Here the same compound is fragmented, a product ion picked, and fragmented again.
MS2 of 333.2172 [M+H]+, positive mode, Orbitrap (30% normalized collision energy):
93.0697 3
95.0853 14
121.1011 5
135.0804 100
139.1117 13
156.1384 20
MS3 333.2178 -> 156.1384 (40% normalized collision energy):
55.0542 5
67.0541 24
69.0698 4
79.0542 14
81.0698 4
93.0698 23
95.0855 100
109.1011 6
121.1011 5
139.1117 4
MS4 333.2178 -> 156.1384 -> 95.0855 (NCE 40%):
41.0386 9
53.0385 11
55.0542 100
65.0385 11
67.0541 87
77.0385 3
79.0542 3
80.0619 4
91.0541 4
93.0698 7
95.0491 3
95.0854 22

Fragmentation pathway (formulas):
C19H29N2O3+ -(C10H11NO2)-> C9H18NO+ -(C2H7NO)-> C7H11+
- From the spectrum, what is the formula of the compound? C19H28N2O3
- Suggested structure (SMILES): COc1cc(CNC(=O)NC2CCCC23CCOCC3)ccc1C
